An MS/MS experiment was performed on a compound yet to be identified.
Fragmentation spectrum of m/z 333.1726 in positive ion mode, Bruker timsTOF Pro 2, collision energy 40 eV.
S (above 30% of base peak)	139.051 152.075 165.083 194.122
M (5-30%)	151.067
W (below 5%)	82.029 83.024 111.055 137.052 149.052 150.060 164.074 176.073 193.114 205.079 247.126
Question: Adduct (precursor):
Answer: [M+H]+
Question: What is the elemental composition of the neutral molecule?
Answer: C17H21FN4O2
Question: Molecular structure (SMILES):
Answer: c1c(F)ccc2c1N(C(=O)CCc1nc(C)no1)CCN2CCC
